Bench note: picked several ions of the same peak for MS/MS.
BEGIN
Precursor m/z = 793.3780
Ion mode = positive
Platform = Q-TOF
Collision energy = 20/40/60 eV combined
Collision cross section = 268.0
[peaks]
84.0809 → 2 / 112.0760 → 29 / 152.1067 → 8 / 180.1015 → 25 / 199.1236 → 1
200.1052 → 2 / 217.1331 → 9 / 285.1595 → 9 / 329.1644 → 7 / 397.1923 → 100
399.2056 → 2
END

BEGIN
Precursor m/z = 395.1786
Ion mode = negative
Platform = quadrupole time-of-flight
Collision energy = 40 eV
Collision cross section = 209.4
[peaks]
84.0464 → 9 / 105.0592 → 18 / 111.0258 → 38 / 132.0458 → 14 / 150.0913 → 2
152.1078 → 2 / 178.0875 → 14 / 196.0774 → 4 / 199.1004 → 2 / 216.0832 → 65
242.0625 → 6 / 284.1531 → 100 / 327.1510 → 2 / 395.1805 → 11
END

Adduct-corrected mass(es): 396.1854 from 793.3780 as [2M+H]+, 396.1859 from 395.1786 as [M-H]-.
formula	C23H25FN2O3
fragments	from the [M-H]- precursor, 284.1531 C17H20N2O2-, 216.0832 C13H11FNO-, 178.0875 C10H12NO2-, 132.0458 C8H6NO-, 111.0258 C6H4FO-
smiles	O=C(C1CC1)N1CCC(C(=O)Nc2cccc(COc3cccc(F)c3)c2)CC1
name	1-cyclopropanecarbonyl-N-{3-[(3-fluorophenoxy)methyl]phenyl}piperidine-4-carboxamide
